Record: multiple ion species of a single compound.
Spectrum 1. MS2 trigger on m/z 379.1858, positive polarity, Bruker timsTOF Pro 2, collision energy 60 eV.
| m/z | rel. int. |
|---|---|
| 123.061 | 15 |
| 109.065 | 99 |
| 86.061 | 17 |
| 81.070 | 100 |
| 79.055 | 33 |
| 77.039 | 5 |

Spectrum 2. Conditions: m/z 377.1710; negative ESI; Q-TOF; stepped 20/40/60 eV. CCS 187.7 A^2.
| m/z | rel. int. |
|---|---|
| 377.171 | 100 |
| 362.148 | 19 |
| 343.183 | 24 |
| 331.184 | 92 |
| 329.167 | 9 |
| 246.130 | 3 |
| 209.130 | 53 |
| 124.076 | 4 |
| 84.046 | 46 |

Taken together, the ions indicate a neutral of 378.1785 from 379.1858 as [M+H]+; 378.1783 from 377.1710 as [M-H]-.
{"formula": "C20H27FN2O2S", "fragments": "from the [M-H]- precursor, 362.148 C19H23FN2O2S-; 331.184 C19H24FN2O2-; 329.167 C19H22FN2O2-; 209.130 C11H17N2O2-; 84.046 C4H6NO-", "smiles": "CSCc1cc(F)ccc1CNC(=O)C1CCCCC1N1CCCC1=O"}
